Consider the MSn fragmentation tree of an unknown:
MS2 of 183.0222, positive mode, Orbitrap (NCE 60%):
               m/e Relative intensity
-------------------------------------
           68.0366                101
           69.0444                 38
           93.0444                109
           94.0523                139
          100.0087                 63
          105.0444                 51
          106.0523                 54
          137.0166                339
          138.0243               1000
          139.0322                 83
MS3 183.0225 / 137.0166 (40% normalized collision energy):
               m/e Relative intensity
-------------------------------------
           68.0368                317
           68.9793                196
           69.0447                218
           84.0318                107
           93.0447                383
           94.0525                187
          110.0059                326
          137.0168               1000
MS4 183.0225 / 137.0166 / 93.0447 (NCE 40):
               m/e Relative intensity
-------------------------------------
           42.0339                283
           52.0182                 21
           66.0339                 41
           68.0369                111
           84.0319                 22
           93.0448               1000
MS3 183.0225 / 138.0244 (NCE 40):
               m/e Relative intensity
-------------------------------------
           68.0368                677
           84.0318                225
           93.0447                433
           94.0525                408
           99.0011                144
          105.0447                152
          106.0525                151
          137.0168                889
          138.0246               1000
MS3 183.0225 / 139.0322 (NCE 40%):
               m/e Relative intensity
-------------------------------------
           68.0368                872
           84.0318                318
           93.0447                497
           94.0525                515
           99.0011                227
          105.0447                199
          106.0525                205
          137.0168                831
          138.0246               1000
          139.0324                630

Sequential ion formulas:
C7H7N2O2S+, minus CH2O2 gives C6H5N2S+, minus CS gives C5H5N2+
C7H7N2O2S+, minus CHO2 gives C6H6N2S+
C7H7N2O2S+, minus CO2 gives C6H7N2S+
Adduct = [M+H]+
Formula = C7H6N2O2S
Smiles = O=C(O)Cc1csc2nccn12
